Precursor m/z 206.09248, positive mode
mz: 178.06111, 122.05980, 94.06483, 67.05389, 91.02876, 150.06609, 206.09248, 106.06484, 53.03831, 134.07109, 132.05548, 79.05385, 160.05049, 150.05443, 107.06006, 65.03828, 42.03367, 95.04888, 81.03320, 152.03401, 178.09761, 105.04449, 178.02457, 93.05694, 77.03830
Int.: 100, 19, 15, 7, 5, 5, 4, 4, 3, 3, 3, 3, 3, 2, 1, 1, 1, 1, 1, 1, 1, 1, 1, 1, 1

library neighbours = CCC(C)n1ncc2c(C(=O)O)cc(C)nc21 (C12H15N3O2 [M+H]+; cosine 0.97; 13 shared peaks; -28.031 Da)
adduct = [M+H]+
candidate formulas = C10H11N3O2 (+0.4 ppm), C5H12ClN7 (+4.5 ppm)
formula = C10H11N3O2
smiles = CCn1ncc2c(C(=O)O)cc(C)nc21
instrument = Orbitrap ID-X
collision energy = NCE 45%
